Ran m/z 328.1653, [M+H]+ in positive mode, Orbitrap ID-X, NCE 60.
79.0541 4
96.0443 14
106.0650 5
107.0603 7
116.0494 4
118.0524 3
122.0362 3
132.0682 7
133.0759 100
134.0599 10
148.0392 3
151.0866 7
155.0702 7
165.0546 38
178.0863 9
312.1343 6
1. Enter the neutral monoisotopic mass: 327.1583
2. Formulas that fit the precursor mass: C18H21N3O3 (-0.8 ppm), C9H23FN7O3P (-1.2 ppm), C13H22ClN7O (+1.8 ppm), C18H24ClF2N (+4.6 ppm); 18 CHNOPSFCl formulas within 5 ppm
3. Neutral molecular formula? C18H21N3O3
4. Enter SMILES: c1(N2CC(N(C)C(=O)c3ccc(OC)c(OC)c3)C2)ccccn1
